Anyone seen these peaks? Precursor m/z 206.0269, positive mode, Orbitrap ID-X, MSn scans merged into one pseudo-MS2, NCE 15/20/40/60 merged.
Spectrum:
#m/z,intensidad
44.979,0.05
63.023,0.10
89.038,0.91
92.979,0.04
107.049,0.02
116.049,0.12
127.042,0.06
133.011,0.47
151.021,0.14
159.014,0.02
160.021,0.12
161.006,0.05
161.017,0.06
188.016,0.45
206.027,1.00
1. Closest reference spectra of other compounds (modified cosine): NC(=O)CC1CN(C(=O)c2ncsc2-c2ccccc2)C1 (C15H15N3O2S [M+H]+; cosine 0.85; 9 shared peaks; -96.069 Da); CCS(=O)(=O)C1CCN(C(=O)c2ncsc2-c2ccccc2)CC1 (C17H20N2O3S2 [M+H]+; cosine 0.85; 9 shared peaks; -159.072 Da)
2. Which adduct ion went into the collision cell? [M+H]+
3. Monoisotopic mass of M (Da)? 205.0197
4. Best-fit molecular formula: C10H7NO2S
5. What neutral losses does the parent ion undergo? H2O (water) to 188.016, CH2O2 (formic acid (or H2O + CO)) to 160.021
6. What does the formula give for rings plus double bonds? 8
7. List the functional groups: carboxylic acid, benzene ring, thiazole
8. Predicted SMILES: c1(-c2ccccc2)scnc1C(=O)O
